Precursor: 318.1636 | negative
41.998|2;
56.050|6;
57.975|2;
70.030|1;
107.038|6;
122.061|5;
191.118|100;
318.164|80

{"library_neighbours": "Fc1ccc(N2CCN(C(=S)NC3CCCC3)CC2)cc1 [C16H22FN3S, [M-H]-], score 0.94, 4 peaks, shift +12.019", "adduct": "[M-H]-", "formula": "C17H25N3OS", "precursor_ion": "C17H24N3OS-", "smiles": "COc1cccc(N2CCN(C(=S)NC3CCCC3)CC2)c1", "instrument": "Orbitrap ID-X, MSn scans merged into one pseudo-MS2", "collision_energy": "stepped or merged NCE 20/30/40/60"}
